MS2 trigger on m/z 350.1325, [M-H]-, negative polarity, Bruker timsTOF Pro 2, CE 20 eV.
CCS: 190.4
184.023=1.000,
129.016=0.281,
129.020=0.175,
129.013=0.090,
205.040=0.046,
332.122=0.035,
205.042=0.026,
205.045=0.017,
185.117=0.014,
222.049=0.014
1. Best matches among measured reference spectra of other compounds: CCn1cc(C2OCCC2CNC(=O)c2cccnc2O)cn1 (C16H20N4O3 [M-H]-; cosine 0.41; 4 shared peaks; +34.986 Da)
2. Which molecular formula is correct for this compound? C17H19F2N3O3
3. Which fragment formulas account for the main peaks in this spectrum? 332.122 C17H16F2N3O2-, 129.016 C6H3F2O-
4. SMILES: O=C(Cc1noc(COc2cc(F)cc(F)c2)n1)NC1CCCCC1
